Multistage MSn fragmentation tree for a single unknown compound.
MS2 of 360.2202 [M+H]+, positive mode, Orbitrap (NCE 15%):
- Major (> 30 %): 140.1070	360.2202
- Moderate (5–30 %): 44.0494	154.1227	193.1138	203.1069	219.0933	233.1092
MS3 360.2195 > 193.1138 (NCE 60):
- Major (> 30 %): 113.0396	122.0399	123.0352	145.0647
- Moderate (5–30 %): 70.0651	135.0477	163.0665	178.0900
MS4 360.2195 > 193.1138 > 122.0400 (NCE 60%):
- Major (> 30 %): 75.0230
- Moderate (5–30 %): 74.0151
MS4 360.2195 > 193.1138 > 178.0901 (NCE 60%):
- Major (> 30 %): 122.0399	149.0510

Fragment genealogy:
C19H27FN5O+ -(C8H13N3O)-> C11H14FN2+ -(C4H9N)-> C7H5FN+
C19H27FN5O+ -(C8H13N3O)-> C11H14FN2+ -(CH3)-> C10H11FN2+
- Neutral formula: C19H26FN5O
- Best-matching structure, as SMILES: CC(C)CCn1cc(C(=O)N2CCN(c3cccc(F)c3)CC2C)nn1
